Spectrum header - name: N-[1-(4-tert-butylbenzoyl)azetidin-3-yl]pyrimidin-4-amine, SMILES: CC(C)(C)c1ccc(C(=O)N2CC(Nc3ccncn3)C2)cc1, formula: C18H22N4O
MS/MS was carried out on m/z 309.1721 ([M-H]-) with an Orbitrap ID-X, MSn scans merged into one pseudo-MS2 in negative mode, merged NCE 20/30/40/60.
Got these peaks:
{(40.019 0.10) "C2H2N-"; (41.998 0.15) "CNO-"; (50.003 0.04) "C3N-"; (65.014 0.08); (67.030 0.15) "C3H3N2-"; (93.045 0.09) "C5H5N2-"; (94.041 1.00) "C4H4N3-"; (120.056 0.12) "C6H6N3-"; (175.113 0.06) "C12H15O-"; (176.107 0.21) "C11H14NO-"; (190.123 0.03) "C12H16NO-"; (202.123 0.53) "C13H16NO-"; (309.171 0.96) "C18H21N4O-"}
